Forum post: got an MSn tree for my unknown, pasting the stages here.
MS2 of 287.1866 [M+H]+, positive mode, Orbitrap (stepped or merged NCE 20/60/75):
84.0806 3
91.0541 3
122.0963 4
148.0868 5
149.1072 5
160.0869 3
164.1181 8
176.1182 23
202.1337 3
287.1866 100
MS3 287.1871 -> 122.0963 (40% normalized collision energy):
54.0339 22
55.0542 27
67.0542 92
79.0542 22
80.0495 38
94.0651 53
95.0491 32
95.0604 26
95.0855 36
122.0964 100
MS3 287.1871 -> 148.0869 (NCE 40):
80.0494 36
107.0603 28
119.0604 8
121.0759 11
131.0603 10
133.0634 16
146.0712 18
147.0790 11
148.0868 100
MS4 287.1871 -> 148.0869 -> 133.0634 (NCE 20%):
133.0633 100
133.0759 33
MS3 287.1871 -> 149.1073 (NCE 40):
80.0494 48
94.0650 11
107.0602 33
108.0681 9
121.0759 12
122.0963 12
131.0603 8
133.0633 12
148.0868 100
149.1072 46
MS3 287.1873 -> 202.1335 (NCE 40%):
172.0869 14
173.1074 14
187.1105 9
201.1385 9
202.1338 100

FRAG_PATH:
C16H23N4O+ -(C8H13NO)-> C8H10N3+ -(CH3)-> C7H7N3+
C16H23N4O+ -(C7H10N2O)-> C9H13N2+
C16H23N4O+ -(C4H7NO)-> C12H16N3+
Q: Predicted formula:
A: C16H22N4O
Q: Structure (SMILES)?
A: O=C1CC2(CCN(c3ncnc4c3CCCCC4)C2)CN1
